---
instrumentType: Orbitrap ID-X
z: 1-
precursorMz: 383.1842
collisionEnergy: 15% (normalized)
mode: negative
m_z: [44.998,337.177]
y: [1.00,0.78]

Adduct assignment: [M+HCOO]-. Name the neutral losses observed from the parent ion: CH2O2 (formic acid from the adduct) to 337.177. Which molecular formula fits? C18H22N6O. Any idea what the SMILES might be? Cc1nn(C)c(C)c1CCC(=O)NCc1ccc(-n2ccnc2)nc1.
